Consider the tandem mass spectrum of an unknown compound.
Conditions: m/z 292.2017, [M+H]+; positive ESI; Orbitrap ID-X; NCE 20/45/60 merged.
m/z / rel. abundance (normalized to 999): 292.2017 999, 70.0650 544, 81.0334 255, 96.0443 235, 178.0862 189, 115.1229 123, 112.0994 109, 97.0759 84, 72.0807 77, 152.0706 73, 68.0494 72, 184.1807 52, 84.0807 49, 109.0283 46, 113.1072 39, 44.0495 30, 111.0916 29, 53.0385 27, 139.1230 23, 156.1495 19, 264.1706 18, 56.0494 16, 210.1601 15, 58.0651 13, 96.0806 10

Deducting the [M+H]+ adduct from the precursor gives 292.2017 - 1.0073 = 291.1944 Da.
Considering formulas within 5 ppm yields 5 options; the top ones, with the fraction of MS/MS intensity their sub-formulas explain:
C16H25N3O2 -0.9 ppm, 100%
C11H26ClN7 +2.1 ppm, 61%
C9H25N9S -3.2 ppm, 60%
C9H22FN9O +4.4 ppm, 82%
C13H26FN3O3 -4.8 ppm, 61%
Under C16H25N3O2, m/z 178.0862 reads as C10H12NO2+; under C9H22FN9O it has no valid formula.
Most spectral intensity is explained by C16H25N3O2; it sits at -0.9 ppm with RDBE 6.
Main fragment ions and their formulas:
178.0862 C10H12NO2+, loss of C6H14N2
115.1229 C6H15N2+, loss of C10H11NO2
96.0443 C5H6NO+, loss of C11H20N2O
81.0334 C5H5O+, loss of C11H21N3O
70.0650 C4H8N+, loss of C12H18N2O2; pyrrolinium (proline/pyrrolidine immonium)
Substructures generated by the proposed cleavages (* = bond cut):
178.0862 *C1CCN(C(=O)Cc2ccco2)C1
115.1229 *N1CCN(CC)CC1
96.0443 *C(=O)N1CCC(*)C1
81.0334 *Cc1ccco1
Confirmed: CCN1CCN(C2CCN(C(=O)Cc3ccco3)C2)CC1 (C16H25N3O2).
